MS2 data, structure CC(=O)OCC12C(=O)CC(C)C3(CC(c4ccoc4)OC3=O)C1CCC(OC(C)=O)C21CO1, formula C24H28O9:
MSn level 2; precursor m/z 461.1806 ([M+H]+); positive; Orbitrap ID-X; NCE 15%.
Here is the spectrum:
    [265.122,18]
    [311.128,68]
    [323.128,12]
    [341.138,45]
    [359.149,20]
    [371.149,20]
    [401.160,100]
    [461.180,9]
